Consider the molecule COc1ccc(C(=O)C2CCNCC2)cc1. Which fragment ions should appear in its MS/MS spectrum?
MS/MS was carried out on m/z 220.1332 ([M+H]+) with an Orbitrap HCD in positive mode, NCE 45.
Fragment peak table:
mz,intensity,formula
220.1335,31,C13H18NO2+
203.1068,22,C13H15O2+
202.1228,59,C13H16NO+
173.0963,35,C12H13O+
158.0727,39,C11H10O+
135.0804,39,C9H11O+
135.0441,63,C8H7O2+
121.0648,57,C8H9O+
112.0757,33,C6H10NO+
94.0651,36,C6H8N+
84.0807,54,C5H10N+
80.0494,100,C5H6N+
